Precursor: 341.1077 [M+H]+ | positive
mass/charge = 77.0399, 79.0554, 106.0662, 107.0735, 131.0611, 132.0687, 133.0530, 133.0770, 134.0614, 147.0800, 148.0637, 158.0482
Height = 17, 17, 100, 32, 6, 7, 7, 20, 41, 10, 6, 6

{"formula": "C17H16N4O2S", "fragments": "134.0614 C8H8NO+; 133.0770 C8H9N2+; 132.0687 C8H8N2+; 131.0611 C8H7N2+; 107.0735 C7H9N+; 106.0662 C7H8N+; 79.0554 C6H7+; 77.0399 C6H5+", "smiles": "COc1cccc(-c2nsc(NC(=O)c3ccc(C)nc3C)n2)c1", "name": "N-[3-(3-methoxyphenyl)-1,2,4-thiadiazol-5-yl]-2,6-dimethylpyridine-3-carboxamide", "instrument": "Bruker timsTOF Pro 2", "collision_energy": "60 eV", "ccs": "187.2"}
